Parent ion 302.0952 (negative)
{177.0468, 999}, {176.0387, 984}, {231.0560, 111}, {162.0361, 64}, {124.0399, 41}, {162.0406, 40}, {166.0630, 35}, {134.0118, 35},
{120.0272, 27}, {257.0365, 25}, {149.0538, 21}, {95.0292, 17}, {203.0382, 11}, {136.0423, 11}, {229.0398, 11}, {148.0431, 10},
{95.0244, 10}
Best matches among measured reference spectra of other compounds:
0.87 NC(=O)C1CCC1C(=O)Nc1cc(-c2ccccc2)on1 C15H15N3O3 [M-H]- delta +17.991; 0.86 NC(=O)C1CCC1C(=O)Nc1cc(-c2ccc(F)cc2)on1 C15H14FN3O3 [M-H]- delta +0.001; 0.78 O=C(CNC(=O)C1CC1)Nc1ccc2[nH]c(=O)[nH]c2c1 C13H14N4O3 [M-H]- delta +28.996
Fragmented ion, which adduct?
[M-H]-
Elemental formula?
C15H14FN3O3
Q: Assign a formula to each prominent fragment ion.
162.0361 C9H5FNO-; 134.0118 C6H2N2O2-; 124.0399 C6H6NO2-
What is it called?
N1-[5-(3-fluorophenyl)-1,2-oxazol-3-yl]cyclobutane-1,2-dicarboxamide
Report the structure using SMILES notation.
c1c(NC(=O)C2CCC2C(N)=O)noc1-c1cccc(F)c1
MS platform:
Bruker timsTOF Pro 2
Energy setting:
40 eV
CCS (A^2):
173.4
